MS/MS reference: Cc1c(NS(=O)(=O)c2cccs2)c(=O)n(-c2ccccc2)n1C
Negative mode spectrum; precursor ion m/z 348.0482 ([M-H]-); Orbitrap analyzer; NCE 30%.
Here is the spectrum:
#Product m/z	Relative intensity %	Ion
82.9954	31	C4H3S-
146.9571	100
333.0234	6	C14H11N3O3S2-
